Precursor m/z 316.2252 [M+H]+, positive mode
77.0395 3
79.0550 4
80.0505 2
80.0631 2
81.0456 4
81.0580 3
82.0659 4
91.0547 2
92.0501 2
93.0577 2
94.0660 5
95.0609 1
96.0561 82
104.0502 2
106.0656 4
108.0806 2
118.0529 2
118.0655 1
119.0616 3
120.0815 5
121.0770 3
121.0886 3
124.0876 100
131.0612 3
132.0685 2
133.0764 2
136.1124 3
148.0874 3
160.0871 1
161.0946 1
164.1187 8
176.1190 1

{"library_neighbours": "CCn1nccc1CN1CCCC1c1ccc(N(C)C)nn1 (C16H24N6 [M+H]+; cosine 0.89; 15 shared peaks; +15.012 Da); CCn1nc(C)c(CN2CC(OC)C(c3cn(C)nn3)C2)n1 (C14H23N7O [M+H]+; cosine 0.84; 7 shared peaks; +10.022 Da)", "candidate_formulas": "C15H29F4NO (-1.9 ppm), C16H25N7 (+2.5 ppm), C15H30ClN5 (-3.3 ppm), C15H29N3O4 (+6.7 ppm); 10 CHNOPSFCl formulas within 10 ppm", "formula": "C16H25N7", "fragments": "164.1187 C9H14N3+; 124.0876 C6H10N3+; 96.0561 C4H6N3+; 82.0659 C5H8N+; 81.0456 C4H5N2+", "smiles": "CCn1nc(C)c(CN2CCCC2c2ccc(N(C)C)nn2)n1", "name": "6-{1-[(2-ethyl-5-methyl-2H-1,2,3-triazol-4-yl)methyl]pyrrolidin-2-yl}-N,N-dimethylpyridazin-3-amine", "instrument": "Bruker timsTOF Pro 2", "collision_energy": "60 eV", "ccs": "176.7"}
